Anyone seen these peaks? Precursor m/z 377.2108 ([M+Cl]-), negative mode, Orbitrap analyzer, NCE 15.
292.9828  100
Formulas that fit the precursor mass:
C20H38S2 (-0.3 ppm), C10H28F2N10O (-0.5 ppm), C20H30N4O (-1.6 ppm), C12H32ClFN8 (-2.5 ppm), C13H27FN10 (+2.9 ppm); 8 CHNOPSFCl formulas within 5 ppm
Elemental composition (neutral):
C20H30N4O
The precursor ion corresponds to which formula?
C20H30ClN4O-
